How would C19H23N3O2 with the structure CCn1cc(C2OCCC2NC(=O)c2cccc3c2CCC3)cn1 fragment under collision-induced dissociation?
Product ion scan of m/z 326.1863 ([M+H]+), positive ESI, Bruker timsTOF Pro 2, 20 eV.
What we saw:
145.0655 (999), 164.1191 (260), 230.1178 (146), 308.1749 (21), 326.1867 (210)
Ion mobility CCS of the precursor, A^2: 187.3
